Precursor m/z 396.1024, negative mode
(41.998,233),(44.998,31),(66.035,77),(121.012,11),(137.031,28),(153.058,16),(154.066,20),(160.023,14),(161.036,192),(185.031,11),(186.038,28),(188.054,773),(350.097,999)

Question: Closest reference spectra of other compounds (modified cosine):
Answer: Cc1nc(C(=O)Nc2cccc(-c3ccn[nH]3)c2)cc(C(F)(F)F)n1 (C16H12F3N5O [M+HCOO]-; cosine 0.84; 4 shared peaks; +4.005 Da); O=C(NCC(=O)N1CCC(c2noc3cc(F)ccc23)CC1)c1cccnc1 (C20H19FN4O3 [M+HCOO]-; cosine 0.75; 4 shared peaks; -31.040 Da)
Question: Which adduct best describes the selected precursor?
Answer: [M+HCOO]-
Question: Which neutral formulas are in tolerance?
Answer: C19H17N3O2S (+0.1 ppm), C14H20F2NO5P (-1.5 ppm), C17H19FNO4P (+1.8 ppm), C12H14FN9OS (+4.5 ppm); 46 CHNOPSFCl formulas within 5 ppm
Question: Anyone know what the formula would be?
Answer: C19H17N3O2S
Question: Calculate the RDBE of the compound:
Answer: 13
Question: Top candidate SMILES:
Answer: NC(=O)c1cccc(NC(=O)c2c(-n3cccc3)sc3c2CCC3)c1
Question: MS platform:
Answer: Orbitrap ID-X, MSn scans merged into one pseudo-MS2
Question: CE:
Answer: merged NCE 15/20/40/60
